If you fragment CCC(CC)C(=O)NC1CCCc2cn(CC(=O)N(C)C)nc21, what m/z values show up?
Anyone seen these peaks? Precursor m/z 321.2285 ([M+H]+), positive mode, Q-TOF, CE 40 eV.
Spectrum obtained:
LARGE: m/z 133.0768 [C8H9N2+] / 206.1295 [C11H16N3O+]
MEDIUM: m/z 86.0604 [C4H8NO+] / 135.0921 [C8H11N2+]
SMALL: m/z 79.0548 [C6H7+] / 106.0657 [C7H8N+] / 131.0605 [C8H7N2+] / 161.0720 [C9H9N2O+]
